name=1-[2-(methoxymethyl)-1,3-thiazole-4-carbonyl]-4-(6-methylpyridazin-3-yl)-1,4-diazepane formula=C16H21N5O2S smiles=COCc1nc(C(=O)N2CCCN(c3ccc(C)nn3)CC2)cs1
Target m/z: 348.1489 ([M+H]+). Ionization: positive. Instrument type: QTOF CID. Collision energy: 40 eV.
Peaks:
- LESS ABUNDANT (5-30%): 213.070; 181.044; 185.038; 122.072; 348.149; 148.088
- ABUNDANT (>30%): 156.012; 150.103
